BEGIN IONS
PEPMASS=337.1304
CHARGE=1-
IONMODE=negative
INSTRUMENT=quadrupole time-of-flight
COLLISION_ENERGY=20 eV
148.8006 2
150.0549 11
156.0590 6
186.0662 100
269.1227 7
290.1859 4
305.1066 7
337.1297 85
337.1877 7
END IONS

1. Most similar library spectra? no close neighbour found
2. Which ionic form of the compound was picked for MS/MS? [M-H]-
3. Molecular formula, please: C18H18N4O3
4. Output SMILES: CC(=O)Nc1cccc(OCCNC(=O)c2ccc3[nH]cnc3c2)c1
